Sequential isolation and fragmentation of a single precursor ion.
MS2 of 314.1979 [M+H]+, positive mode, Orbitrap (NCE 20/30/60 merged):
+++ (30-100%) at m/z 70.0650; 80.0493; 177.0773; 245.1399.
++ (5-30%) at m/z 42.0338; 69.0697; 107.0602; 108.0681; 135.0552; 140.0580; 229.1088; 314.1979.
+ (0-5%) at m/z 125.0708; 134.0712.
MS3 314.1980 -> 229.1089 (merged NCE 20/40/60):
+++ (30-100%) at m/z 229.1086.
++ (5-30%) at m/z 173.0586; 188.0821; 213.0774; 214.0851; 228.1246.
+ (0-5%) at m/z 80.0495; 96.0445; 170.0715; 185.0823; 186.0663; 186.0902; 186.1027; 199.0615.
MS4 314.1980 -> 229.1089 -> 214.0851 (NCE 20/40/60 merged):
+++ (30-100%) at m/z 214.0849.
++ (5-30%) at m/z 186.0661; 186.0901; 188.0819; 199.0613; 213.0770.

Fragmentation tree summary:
C17H24N5O+ -(C5H11N)-> C12H13N4O+ -(CH3)-> C11H10N4O+
Question: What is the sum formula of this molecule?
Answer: C17H23N5O
Question: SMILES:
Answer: CN(c1cc(-c2nc(C3(N)CCC3)no2)ccn1)C1CCCC1
